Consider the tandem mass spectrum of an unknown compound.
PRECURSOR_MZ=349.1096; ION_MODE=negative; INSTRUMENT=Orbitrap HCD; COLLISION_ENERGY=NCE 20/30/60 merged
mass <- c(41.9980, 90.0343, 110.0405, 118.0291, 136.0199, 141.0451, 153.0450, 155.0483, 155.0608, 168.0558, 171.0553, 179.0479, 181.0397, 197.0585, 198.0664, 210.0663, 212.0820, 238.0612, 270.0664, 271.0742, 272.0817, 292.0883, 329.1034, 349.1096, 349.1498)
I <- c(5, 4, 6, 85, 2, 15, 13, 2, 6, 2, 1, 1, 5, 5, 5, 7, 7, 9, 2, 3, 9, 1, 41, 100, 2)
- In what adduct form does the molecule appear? [M-H]-
- Formula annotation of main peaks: 329.1034 C19H13N4O2-; 238.0612 C13H8N3O2-; 153.0450 C10H5N2-; 141.0451 C9H5N2-; 118.0291 C7H4NO-
- m/z 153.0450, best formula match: C10H5N2-
- What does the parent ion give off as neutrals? FH (hydrogen fluoride) to 329.1034
- Molecular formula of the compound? C19H15FN4O2
- Note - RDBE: 14
- Suggested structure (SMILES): Cc1nnc(-c2ccc3ccn(CC(=O)Nc4ccccc4F)c3c2)o1
